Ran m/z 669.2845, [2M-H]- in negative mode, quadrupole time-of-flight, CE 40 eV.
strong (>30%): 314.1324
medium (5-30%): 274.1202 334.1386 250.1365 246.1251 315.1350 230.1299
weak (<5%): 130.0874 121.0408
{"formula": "C14H20F3N3O3", "smiles": "CC(C)CC(NC(=O)CC(c1nccn1C)C(F)(F)F)C(=O)O"}
